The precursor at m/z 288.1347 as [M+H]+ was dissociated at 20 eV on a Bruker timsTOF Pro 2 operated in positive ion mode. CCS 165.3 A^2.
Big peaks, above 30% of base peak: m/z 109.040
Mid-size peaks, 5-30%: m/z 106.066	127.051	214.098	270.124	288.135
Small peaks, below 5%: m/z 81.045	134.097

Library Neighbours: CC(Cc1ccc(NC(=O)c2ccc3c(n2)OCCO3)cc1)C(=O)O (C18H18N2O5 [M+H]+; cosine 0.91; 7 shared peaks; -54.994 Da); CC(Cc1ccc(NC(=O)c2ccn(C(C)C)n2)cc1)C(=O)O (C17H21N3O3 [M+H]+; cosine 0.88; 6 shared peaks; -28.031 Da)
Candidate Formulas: C15H17N3O3 (+1.5 ppm), C9H23Cl2N5O (-1.9 ppm), C9H18N7O2P (+5.1 ppm); 28 CHNOPSFCl formulas within 10 ppm
Formula: C15H17N3O3
Fragments: 270.124 C15H16N3O2+; 214.098 C12H12N3O+; 109.040 C5H5N2O+; 106.066 C7H8N+
Rdbe: 9
Groups: carboxylic acid; amide; benzene ring; imidazole
Name: 2-methyl-3-[4-(2-methyl-1H-imidazole-4-amido)phenyl]propanoic acid
Smiles: Cc1nc(C(=O)Nc2ccc(CC(C)C(=O)O)cc2)c[nH]1
